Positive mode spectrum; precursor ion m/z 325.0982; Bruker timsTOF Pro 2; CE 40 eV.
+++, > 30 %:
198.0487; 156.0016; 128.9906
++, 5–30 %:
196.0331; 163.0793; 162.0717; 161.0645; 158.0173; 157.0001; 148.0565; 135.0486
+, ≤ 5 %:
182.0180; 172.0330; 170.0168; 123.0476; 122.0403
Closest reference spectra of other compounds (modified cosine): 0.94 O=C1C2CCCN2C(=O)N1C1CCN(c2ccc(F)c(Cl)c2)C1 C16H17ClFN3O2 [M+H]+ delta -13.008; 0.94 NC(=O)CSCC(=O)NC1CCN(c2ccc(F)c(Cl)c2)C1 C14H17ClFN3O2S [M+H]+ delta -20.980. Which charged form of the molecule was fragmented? [M+H]+. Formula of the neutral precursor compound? C13H14ClFN6O. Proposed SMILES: O=C(Cn1cnnn1)NC1CCN(c2ccc(Cl)c(F)c2)C1. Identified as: N-[1-(4-chloro-3-fluorophenyl)pyrrolidin-3-yl]-2-(1H-1,2,3,4-tetrazol-1-yl)acetamide.
